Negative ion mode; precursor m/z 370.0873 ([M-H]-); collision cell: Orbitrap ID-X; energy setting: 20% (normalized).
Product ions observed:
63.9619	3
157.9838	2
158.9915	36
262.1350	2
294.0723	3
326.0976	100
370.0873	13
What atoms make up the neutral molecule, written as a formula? C15H18FN3O5S
Q: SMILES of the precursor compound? COCCn1nc(C)c(NS(=O)(=O)c2ccc(C(=O)O)c(F)c2)c1C
